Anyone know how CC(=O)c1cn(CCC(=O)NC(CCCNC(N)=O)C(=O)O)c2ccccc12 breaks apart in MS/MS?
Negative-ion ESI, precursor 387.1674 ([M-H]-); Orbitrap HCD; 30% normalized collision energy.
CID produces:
158.060:999 185.092:780[C8H13N2O3-] 228.097:108[C9H14N3O4-] 131.082:70[C5H11N2O2-] 174.087:38[C6H12N3O3-] 141.102:37[C7H13N2O-] 211.071:33[C9H11N2O4-]
